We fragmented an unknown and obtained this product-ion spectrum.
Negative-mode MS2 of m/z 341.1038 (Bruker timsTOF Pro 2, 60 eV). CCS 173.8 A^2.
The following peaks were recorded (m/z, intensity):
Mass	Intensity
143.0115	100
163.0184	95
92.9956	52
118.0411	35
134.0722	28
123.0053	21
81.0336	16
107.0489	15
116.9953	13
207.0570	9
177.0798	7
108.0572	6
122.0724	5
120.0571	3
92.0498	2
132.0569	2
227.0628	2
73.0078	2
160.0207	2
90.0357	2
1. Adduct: [M-H]-
2. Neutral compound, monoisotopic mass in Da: 342.1104
3. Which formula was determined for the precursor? C15H13F4N4O-
4. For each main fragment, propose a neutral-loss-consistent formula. 177.0798 C8H9N4O-, 143.0115 C7H2F3-, 134.0722 C7H8N3-, 123.0053 C7HF2-, 122.0724 C6H8N3-, 118.0411 C6H4N3-, 108.0572 C5H6N3-, 81.0336 C5H5O-
5. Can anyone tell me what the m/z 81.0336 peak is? C5H5O-
6. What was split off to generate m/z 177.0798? C7H4F4
7. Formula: C15H14F4N4O
8. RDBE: 9
9. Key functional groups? amide, benzene ring, piperidine, trifluoromethyl, aryl fluoride
10. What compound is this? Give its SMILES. O=C(c1ccc(F)c(C(F)(F)F)c1)N1CCCCC1c1nc[nH]n1
11. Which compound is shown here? 1-[4-fluoro-3-(trifluoromethyl)benzoyl]-2-(1H-1,2,4-triazol-3-yl)piperidine
